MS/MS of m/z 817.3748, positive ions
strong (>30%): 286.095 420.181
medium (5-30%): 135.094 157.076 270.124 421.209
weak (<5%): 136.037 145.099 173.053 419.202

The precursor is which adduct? [2M+Na]+
State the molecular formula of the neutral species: C21H24FN5O2
Assign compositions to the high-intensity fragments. 420.181 C21H24FN5NaO2+; 286.095 C16H13N3NaO+; 157.076 C10H9N2+
Deduced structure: n1c(-c2ccc(C)c(F)c2)noc1CCC(=O)N(C)C1CCCc2c1cnn2C
Which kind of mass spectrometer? Bruker timsTOF Pro 2
Which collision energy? 60 eV
CCS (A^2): 269.4
